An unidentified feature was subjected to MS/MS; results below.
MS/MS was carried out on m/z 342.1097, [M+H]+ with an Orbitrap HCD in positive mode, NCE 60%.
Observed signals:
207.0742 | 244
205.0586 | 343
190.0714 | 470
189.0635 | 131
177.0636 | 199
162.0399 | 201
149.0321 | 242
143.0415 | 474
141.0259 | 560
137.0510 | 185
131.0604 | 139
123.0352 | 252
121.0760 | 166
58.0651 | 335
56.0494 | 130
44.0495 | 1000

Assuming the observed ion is [M+H]+, M is 342.1097 - 1.0073 = 341.1024 Da.
36 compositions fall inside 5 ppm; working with C12H18F3N3O3S (+1.0 ppm; RDBE 4).
The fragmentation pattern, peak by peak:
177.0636 C7H8F3N2+, loss of C5H11NO3S
143.0415 C6H5F2N2+, loss of C6H14FNO3S
141.0259 C6H3F2N2+, loss of C6H16FNO3S
58.0651 C3H8N+, loss of C9H11F3N2O3S
44.0495 C2H6N+, loss of C10H13F3N2O3S
The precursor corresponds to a C12H18F3N3O3S species with structure CCNc1ncc(S(=O)(=O)N(C)CCOC)cc1C(F)(F)F.
